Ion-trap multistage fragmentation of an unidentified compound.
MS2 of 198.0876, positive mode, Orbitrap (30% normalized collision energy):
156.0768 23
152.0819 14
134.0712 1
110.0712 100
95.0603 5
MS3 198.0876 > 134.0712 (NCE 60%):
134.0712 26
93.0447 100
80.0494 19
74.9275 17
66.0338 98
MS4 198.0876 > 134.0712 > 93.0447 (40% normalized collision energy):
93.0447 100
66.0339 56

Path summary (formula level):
C8H12N3O3+ -(CH4O3)-> C7H8N3+ -(C2H3N)-> C5H5N2+
1. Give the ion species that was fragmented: [M+H]+
2. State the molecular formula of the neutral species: C8H11N3O3
3. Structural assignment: C(Cc1cnc[nH]1)(NC(C)=O)C(=O)O
4. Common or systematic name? N-Acetyl-L-histidine
5. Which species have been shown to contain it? Caenorhabditis elegans
